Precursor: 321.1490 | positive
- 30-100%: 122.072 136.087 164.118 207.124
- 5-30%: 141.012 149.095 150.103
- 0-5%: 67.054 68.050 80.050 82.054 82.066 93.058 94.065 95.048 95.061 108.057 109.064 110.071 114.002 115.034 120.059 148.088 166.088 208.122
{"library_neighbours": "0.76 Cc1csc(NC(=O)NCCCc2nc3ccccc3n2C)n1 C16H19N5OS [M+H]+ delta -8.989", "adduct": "[M+H]+", "neutral_mass": "320.1419", "formula": "C14H20N6OS", "precursor_ion": "C14H21N6OS+", "smiles": "Cc1csc(NC(=O)NCCCc2nnc3n2CCCC3)n1", "name": "3-(4-methyl-1,3-thiazol-2-yl)-1-(3-{5H,6H,7H,8H-[1,2,4]triazolo[4,3-a]pyridin-3-yl}propyl)urea", "instrument": "Bruker timsTOF Pro 2", "collision_energy": "60 eV", "ccs": "174.6"}
